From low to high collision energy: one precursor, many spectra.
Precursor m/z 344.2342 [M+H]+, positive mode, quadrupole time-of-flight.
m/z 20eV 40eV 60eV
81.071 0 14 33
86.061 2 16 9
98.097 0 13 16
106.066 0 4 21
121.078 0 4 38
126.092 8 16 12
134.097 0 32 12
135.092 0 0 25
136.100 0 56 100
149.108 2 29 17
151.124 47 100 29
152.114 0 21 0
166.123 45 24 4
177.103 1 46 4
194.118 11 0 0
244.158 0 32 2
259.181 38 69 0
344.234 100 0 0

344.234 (C20H30N3O2+) rules the low-energy spectrum, and 136.100 (C8H12N2+) rules the high-energy one.
What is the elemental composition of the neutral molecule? C20H29N3O2. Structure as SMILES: Cc1c(NC(=O)C2CCC(NC(=O)C3CC3)CC2)cccc1N(C)C.
